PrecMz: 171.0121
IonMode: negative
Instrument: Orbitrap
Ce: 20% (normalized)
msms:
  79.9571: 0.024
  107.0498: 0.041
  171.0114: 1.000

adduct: [M-H]-
candidate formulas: C7H8O3S (-0.2 ppm), C5H10F2S2 (+1.0 ppm), C5H2F2N4O (-1.7 ppm)
formula: C7H8O3S
class: Benzene and substituted derivatives / Benzenesulfonic acids and derivatives
smiles: Cc1ccc(S(=O)(=O)O)cc1
name: P-toluenesulfonic acid
